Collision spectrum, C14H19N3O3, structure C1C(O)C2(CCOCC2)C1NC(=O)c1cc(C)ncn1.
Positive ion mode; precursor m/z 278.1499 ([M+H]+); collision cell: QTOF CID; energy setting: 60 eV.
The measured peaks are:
strong (>30%): 109.0763
medium (5-30%): 66.0340 [C4H4N+] 77.0390 [C6H5+] 82.0656 [C5H8N+] 91.0546 [C7H7+] 93.0452 [C5H5N2+] 94.0530 [C5H6N2+] 95.0591 [C5H7N2+] 136.0872 [C7H10N3+]
weak (<5%): 79.0545 [C6H7+] 92.0500 [C6H6N+] 105.0702 [C8H9+]
